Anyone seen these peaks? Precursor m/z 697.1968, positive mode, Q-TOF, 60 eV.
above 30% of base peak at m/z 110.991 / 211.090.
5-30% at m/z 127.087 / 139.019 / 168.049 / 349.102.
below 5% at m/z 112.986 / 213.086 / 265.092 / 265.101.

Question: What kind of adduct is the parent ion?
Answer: [2M+H]+
Question: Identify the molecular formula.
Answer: C17H17FN2O3S
Question: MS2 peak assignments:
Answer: 349.102 C17H18FN2O3S+; 211.090 C10H15N2OS+; 139.019 C7H4FO2+; 127.087 C6H11N2O+
Question: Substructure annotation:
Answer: amide; phenol; benzene ring; thiophene; aryl fluoride
Question: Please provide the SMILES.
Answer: O=C(c1cccs1)N1CCCN(C(=O)c2c(O)cccc2F)CC1
